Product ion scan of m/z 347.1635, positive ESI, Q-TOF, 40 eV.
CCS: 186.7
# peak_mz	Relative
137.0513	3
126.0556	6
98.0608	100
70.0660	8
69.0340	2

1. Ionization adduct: [M+H]+
2. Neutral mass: 346.1554
3. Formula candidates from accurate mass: C15H26N2O5S (-0.1 ppm), C16H19FN6O2 (+2.5 ppm), C18H25F3OS (-4.6 ppm); 66 CHNOPSFCl formulas within 10 ppm
4. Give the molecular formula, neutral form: C16H19FN6O2
5. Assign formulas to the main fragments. 126.0556 C6H8NO2+, 98.0608 C5H8NO+, 70.0660 C4H8N+
6. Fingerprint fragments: 70.0660 = pyrrolinium (proline/pyrrolidine immonium)
7. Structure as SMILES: CC(C)n1nnnc1-c1ccc(NC(=O)CN2CCCC2=O)cc1F
